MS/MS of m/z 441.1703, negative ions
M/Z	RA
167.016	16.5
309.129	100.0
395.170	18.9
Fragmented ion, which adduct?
[M+HCOO]-
Assigned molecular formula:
C19H28N2O5S
Please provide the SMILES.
COC(=O)CCNC(=O)CCc1ccc(S(=O)(=O)N2CCCCCC2)cc1
MS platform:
Bruker timsTOF Pro 2
Which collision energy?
stepped 20/40/60 eV
CCS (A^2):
197.3
